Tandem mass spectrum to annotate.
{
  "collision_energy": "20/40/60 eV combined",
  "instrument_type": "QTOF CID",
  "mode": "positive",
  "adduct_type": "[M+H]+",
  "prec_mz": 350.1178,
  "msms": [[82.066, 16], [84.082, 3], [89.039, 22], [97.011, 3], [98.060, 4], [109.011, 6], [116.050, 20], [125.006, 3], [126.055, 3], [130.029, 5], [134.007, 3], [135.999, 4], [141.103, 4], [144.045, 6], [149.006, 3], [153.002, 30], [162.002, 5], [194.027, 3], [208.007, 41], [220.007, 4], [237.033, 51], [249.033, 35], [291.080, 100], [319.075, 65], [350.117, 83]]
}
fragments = 319.075 C15H15N2O4S+; 291.080 C14H15N2O3S+; 249.033 C11H9N2O3S+; 237.033 C10H9N2O3S+; 208.007 C9H6NO3S+
formula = C16H19N3O4S
rdbe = 9
smiles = S(=O)(=O)(c1ccccc1-c1ccno1)N1CCC(C(=O)NC)CC1
